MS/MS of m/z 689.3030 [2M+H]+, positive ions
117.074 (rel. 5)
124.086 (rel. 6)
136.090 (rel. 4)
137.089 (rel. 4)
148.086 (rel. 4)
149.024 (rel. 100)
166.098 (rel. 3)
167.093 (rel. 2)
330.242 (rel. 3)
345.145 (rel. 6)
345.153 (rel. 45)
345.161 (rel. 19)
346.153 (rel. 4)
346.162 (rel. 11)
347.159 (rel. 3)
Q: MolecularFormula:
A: C17H20N4O4
Q: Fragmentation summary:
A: 166.098 C8H12N3O+; 149.024 C8H5O3+; 148.086 C8H10N3+; 124.086 C6H10N3+
Q: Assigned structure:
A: Cc1n[nH]c(C2CCOC2CN(C)C(=O)c2ccc3c(c2)OCO3)n1
Q: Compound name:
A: N-methyl-N-{[(2S,3S)-3-(3-methyl-1H-1,2,4-triazol-5-yl)oxolan-2-yl]methyl}-1,3-dioxaindane-5-carboxamide
Q: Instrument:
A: Bruker timsTOF Pro 2
Q: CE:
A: 60 eV
